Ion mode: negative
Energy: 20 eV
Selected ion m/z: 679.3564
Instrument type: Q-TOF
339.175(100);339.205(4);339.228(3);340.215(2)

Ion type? [2M-H]-
What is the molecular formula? C17H28N2O3S
Precursor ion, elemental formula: C34H55N4O6S2-
